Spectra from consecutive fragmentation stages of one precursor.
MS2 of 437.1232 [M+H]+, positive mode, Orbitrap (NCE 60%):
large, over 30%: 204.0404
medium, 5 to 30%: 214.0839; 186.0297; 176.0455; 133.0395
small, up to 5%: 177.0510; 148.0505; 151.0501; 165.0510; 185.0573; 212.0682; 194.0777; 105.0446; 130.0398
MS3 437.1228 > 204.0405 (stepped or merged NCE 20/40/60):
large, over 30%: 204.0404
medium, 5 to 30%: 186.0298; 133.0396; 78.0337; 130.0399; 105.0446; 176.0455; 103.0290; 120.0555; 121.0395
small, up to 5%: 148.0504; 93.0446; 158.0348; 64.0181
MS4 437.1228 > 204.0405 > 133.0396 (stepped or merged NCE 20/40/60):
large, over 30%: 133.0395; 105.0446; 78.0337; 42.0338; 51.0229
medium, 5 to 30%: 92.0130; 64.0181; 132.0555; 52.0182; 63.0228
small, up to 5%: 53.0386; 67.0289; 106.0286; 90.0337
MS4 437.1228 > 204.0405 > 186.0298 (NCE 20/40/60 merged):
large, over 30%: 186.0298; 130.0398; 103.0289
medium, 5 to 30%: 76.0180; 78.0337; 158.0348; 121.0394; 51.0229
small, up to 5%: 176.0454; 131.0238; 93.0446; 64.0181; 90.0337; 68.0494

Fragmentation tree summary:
C20H17F4N4O3+ -(C11H11F4N)-> C9H6N3O3+ -(H2O)-> C9H4N3O2+
Which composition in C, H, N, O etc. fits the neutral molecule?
C20H16F4N4O3
Report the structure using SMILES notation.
C1CC(F)(c2cccc(C(F)(F)F)c2)CN1C(=O)c1cc(C)c2c(=O)[nH]c(=O)[nH]c2n1
